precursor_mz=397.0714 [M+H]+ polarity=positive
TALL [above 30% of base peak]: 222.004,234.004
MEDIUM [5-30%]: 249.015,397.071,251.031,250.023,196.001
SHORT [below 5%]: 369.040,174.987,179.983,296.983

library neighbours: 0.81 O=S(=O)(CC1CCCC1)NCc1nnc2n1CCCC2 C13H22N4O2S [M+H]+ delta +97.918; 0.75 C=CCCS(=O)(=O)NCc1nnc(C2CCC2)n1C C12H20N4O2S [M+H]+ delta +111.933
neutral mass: 396.0635
formula: C14H16ClF3N4O2S
name: N-{[8-chloro-6-(trifluoromethyl)-[1,2,4]triazolo[4,3-a]pyridin-3-yl]methyl}-2-cyclobutylethane-1-sulfonamide
smiles: O=S(=O)(CCC1CCC1)NCc1nnc2c(Cl)cc(C(F)(F)F)cn12
instrument: Bruker timsTOF Pro 2
collision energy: 40 eV
ccs: 187.3
